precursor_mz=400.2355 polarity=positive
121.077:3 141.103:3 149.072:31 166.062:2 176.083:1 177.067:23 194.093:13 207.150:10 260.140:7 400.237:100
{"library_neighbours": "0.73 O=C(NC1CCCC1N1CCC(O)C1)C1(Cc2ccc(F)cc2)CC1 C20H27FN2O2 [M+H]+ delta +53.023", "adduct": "[M+H]+", "neutral_mass": "399.2270", "formula": "C21H29N5O3", "smiles": "O=C(NC1CCC(N2CCN3C(=O)CCC3C2)C1)c1cc(O)nc2c1CCCN2", "instrument": "Bruker timsTOF Pro 2", "collision_energy": "stepped 20/40/60 eV", "ccs": "202.0"}
